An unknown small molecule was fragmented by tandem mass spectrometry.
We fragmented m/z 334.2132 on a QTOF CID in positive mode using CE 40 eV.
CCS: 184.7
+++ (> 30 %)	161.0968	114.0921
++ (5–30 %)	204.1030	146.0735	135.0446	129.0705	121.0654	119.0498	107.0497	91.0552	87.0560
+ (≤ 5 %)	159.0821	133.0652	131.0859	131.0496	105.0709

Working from [M+H]+: M = 334.2132 - 1.0073 = 333.2059 Da.
Note: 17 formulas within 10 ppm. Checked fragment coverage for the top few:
C18H27N3O3 +2.0 ppm, 100%
C12H28N7O2P +5.1 ppm, 42%
C11H24FN9O2 +6.7 ppm, 46%
C18H30ClF2N +7.3 ppm, 57%
C13H25F2N7O -8.8 ppm, 42%
No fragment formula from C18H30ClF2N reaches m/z 114.0921, yet C18H27N3O3 explains it as C6H12NO+.
Looks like C18H27N3O3 is the answer: fragments fit, +2.0 ppm, RDBE 7.
Observed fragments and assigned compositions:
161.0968 C11H13O+, loss of C7H15N3O2
119.0498 C8H7O+, loss of C10H21N3O2
114.0921 C6H12NO+, loss of C12H16N2O2
91.0552 C7H7+, loss of C11H21N3O3; benzyl/tropylium
87.0560 C3H7N2O+, loss of C15H21NO2
Assign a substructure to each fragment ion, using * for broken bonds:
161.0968 *CCCC(*)c1ccc(OC)cc1
119.0498 *C(*)c1ccc(OC)cc1
114.0921 *CCNC(=O)C(C)C
It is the C18H27N3O3 compound drawn as COc1ccc(C2CCCN2C(=O)NCCNC(=O)C(C)C)cc1.
